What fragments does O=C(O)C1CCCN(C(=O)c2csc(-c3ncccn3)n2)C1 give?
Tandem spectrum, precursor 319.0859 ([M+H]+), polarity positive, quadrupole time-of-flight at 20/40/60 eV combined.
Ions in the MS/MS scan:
abundant, 30-100%: 162.0130	190.0082	301.0763
less abundant, 5-30%: 123.0019	319.0872
low abundance, 0-5%: 79.0303	135.0015	208.0189
CCS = 167.7
